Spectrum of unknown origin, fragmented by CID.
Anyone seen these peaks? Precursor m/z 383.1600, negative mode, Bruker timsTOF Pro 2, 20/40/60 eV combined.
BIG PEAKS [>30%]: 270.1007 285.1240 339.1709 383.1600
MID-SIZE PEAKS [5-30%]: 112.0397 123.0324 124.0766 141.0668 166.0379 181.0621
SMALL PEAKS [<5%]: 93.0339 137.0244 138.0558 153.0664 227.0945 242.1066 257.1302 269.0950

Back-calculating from [M-H]-, 383.1600 + 1.0073 yields a neutral mass of 384.1673 Da.
My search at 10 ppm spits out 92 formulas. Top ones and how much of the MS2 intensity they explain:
C15H25N6O4P -0.6 ppm, 100%
C14H21FN8O4 +0.8 ppm, 100%
C10H26ClN10O2P +1.7 ppm, 100%
C19H26F2N2O2S -2.7 ppm, 100%
C21H24N2O5 -3.2 ppm, 100%
Parsimony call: C21H24N2O5 (-3.2 ppm, RDBE 11) beats C15H25N6O4P, which covers the fragments equally but needs more heteroatom kinds.
Fragment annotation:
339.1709 C20H23N2O3-, loss of carbon dioxide (CO2)
270.1007 C15H14N2O3-, loss of C6H9O2
141.0668 C6H9N2O2-, loss of C15H14O3
124.0766 C7H10NO-, loss of C14H13NO4
112.0397 C5H6NO2-, loss of C16H17NO3
The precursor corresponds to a C21H24N2O5 species with structure Cc1oc(CN(C)C(=O)C2CC(=O)N(CCc3ccccc3)C2)cc1C(=O)O.
